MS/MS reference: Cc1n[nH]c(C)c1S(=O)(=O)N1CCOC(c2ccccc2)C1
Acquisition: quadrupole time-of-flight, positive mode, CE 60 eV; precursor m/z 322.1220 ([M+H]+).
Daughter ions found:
strong (>30%): 91.0552 [C7H7+] 95.0617 [C5H7N2+] 96.0694 [C5H8N2+] 117.0581 [C8H7N+] 130.0660 [C9H8N+]
medium (5-30%): 77.0398 [C6H5+] 81.0457 [C4H5N2+] 103.0554 [C8H7+] 105.0710 [C8H9+] 111.0565 115.0552 [C9H7+] 118.0655 [C8H8N+]
CCS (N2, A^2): 177.8
